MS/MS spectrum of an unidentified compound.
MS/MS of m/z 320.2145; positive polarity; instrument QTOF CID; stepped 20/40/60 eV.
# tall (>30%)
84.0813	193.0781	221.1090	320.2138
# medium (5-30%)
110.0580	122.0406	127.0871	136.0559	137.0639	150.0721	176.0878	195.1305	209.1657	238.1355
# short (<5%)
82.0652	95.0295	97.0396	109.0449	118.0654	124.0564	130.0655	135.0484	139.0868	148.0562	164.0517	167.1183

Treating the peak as [M+H]+ leaves a neutral of 320.2145 - 1.0073 = 319.2072 Da.
For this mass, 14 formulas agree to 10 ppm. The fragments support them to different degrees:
C20H30ClN +1.7 ppm, 63%
C18H26FN3O +3.9 ppm, 98%
C8H24F3N9O +5.1 ppm, 57%
C11H23F2N9 +8.7 ppm, 42%
C13H29N5O2S +9.5 ppm, 48%
Second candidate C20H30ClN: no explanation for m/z 122.0406. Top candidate C18H26FN3O: C7H5FN+.
Best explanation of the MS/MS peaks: C18H26FN3O (+3.9 ppm, RDBE 7).
Identify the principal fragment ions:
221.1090 C12H14FN2O+, loss of C6H13N
193.0781 C10H10FN2O+, loss of C8H17N
150.0721 C9H9FN+, loss of C9H18N2O
122.0406 C7H5FN+, loss of C11H22N2O
84.0813 C5H10N+, loss of C13H17FN2O; tetrahydropyridinium (piperidine type)
The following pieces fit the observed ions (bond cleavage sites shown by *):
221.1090 *C(=O)N1CCC(Nc2ccccc2F)CC1
122.0406 *C(*)Nc1ccccc1F
The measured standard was N-[(1-ethylcyclopropyl)methyl]-4-[(2-fluorophenyl)amino]piperidine-1-carboxamide (C18H26FN3O), SMILES CCC1(CNC(=O)N2CCC(Nc3ccccc3F)CC2)CC1.
